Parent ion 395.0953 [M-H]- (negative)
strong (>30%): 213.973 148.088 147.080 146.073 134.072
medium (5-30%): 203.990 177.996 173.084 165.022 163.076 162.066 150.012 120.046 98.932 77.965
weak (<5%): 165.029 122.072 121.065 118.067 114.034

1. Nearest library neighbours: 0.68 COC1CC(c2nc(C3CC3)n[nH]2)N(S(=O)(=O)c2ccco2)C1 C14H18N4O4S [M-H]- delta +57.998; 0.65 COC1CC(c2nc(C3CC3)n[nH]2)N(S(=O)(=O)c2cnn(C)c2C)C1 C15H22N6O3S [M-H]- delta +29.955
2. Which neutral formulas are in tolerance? C17H27Cl2O4P (+0.4 ppm), C17H21ClN4O3S (+0.7 ppm), C15H23ClF5O2P (-4.7 ppm), C13H25N4O4PS2 (-7.3 ppm), C14H22ClF5N2OS (-9.0 ppm); 195 CHNOPSFCl formulas within 10 ppm
3. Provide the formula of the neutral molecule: C17H21ClN4O3S
4. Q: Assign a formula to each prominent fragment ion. 213.973 C8H5ClNO2S-, 148.088 C8H10N3-, 146.073 C8H8N3-
5. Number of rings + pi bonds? 9
6. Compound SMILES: COC1CC(c2nc(C3CC3)n[nH]2)N(S(=O)(=O)c2c(C)cccc2Cl)C1
7. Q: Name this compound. 5-[(2S,4R)-1-(2-chloro-6-methylbenzenesulfonyl)-4-methoxypyrrolidin-2-yl]-3-cyclopropyl-1H-1,2,4-triazole
8. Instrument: Bruker timsTOF Pro 2
9. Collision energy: 60 eV
10. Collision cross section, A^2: 181.9
